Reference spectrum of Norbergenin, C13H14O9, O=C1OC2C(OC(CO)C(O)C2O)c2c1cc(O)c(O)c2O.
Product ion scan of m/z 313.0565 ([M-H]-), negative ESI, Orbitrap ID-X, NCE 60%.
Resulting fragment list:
Abundant at m/z 165.0197 [C8H5O4-], 193.0145 [C9H5O5-].
Less abundant at m/z 93.0348 [C6H5O-], 121.0298 [C7H5O2-], 123.0455 [C7H7O2-], 137.0248 [C7H5O3-], 145.0299 [C9H5O2-], 149.0248 [C8H5O3-], 151.0404 [C8H7O3-], 164.0119 [C8H4O4-], 192.0069 [C9H4O5-], 207.0302 [C10H7O5-].
Low abundance at m/z 109.0298 [C6H5O2-], 135.0455 [C8H7O2-], 163.0404 [C9H7O3-], 206.0225 [C10H6O5-].
